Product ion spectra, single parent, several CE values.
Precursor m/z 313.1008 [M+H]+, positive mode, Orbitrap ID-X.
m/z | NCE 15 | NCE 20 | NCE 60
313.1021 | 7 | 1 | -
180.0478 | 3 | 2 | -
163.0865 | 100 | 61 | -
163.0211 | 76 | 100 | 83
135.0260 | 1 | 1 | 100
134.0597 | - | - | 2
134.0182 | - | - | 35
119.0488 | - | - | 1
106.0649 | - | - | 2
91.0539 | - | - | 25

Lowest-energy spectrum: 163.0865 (C9H11N2O+) on top. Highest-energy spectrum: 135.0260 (C8H7S+) on top.
Q: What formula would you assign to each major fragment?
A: 163.0865 C9H11N2O+; 163.0211 C9H7OS+; 135.0260 C8H7S+; 134.0182 C8H6S+; 91.0539 C7H7+
Q: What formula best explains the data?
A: C17H16N2O2S
Q: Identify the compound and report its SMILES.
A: Cc1ccccc1NC(=O)NCc1cc(-c2ccoc2)cs1
